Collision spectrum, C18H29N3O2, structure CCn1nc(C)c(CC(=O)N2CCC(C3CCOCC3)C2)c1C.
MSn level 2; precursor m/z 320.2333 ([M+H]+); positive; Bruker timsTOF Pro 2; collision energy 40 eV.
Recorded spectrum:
mass=109.076;height=23 (C6H9N2+), mass=123.092;height=2 (C7H11N2+), mass=137.108;height=100 (C8H13N2+), mass=156.139;height=18 (C9H18NO+), mass=165.103;height=10 (C9H13N2O+),
mass=320.234;height=14 (C18H30N3O2+)
Ion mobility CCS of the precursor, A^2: 189.5
